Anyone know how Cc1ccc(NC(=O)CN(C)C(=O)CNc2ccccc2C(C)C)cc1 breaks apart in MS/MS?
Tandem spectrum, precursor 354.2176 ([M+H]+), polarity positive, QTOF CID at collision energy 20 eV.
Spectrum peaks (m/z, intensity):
72.0448 8
100.0397 74
148.1126 32
179.1185 100
219.1133 5
247.1445 36
354.2174 12
Collision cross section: 191.6
